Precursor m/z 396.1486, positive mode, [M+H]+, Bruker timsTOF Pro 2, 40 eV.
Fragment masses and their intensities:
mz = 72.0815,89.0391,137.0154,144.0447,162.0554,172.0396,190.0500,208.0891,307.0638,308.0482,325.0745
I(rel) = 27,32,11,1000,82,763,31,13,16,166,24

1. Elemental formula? C22H22ClN3O2
2. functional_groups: amide, tertiary amine, benzene ring, pyridine, pyrrolidine, aryl chloride
3. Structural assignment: O=C(NCC(c1ccccc1Cl)N1CCCC1)c1cc2ccccc2c(=O)[nH]1
4. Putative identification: N-[2-(2-chlorophenyl)-2-(pyrrolidin-1-yl)ethyl]-1-oxo-1,2-dihydroisoquinoline-3-carboxamide
